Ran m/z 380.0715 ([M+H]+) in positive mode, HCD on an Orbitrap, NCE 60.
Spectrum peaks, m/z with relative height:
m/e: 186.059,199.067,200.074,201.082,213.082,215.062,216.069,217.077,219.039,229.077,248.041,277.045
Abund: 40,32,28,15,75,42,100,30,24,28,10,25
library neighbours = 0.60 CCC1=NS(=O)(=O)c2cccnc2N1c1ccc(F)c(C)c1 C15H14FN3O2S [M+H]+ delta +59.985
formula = C16H14FN3O5S
fragments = 215.062 C12H8FN2O+; 213.082 C13H10FN2+; 199.067 C12H8FN2+
smiles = COC(=O)CN1C(=O)N(c2ccc(C)c(F)c2)c2ncccc2S1(=O)=O
